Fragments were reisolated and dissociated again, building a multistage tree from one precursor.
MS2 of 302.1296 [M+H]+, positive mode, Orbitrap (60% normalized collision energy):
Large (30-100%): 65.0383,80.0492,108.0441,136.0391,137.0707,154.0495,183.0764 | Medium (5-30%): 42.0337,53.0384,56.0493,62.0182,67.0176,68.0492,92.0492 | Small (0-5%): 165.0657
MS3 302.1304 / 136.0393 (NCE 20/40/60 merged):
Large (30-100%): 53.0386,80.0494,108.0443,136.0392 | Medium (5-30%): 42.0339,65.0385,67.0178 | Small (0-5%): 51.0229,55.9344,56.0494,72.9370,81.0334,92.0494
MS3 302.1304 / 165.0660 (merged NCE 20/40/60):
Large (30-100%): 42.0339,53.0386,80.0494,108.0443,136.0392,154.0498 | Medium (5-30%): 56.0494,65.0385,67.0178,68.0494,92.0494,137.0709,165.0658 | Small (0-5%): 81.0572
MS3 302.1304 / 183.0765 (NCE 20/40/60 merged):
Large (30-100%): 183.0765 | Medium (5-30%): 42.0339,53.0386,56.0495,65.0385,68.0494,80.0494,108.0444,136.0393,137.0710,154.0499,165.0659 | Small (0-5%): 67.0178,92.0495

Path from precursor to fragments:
C16H17FN3O2+, minus C9H11FN2 gives C7H6NO2+
C16H17FN3O2+, minus C8H8FN gives C8H9N2O2+
Q: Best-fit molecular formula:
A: C16H16FN3O2
Q: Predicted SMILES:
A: Cc1nn(C)c(=O)c(C(=O)N2CCc3cccc(F)c32)c1C
